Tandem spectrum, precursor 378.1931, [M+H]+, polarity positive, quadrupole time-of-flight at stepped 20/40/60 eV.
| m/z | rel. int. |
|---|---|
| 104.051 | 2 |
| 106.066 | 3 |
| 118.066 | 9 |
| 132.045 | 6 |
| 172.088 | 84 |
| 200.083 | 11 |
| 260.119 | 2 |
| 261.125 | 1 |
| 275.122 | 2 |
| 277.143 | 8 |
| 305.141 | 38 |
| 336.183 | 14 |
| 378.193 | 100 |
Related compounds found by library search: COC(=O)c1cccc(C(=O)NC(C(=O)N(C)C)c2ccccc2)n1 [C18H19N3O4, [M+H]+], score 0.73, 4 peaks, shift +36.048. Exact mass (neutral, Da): 377.1852. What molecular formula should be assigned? C21H23N5O2. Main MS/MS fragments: 336.183 C19H22N5O+, 305.141 C18H17N4O+, 172.088 C10H10N3+. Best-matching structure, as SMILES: CC(=O)N(C)Cc1cccc(NC(=O)Cc2nnc(-c3ccccc3)n2C)c1.
